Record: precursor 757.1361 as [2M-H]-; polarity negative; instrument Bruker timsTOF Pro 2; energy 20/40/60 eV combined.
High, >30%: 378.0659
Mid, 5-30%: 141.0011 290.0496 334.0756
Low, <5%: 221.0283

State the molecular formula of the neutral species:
C17H17NO7S
Deduce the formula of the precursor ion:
C34H33N2O14S2-
Fragment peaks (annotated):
378.0659 C17H16NO7S-; 334.0756 C16H16NO5S-; 290.0496 C14H12NO4S-
Substructure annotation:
carboxylic acid; amide; sulfone; benzene ring; morpholine; furan
Write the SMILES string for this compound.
C1COC(C(=O)O)CN1C(=O)c1occc1CS(=O)(=O)c1ccccc1
